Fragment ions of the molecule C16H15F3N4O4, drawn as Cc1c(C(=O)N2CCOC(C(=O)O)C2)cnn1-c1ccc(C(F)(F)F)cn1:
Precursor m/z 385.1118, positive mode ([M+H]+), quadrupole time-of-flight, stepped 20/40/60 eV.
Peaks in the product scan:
m/z | intensité | attribution
254.055 | 100 | C11H7F3N3O+
385.113 | 15 | C16H16F3N4O4+
146.022 | 14 | C6H3F3N+
213.028 | 4 | 
199.048 | 4 | 
CCS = 184.4
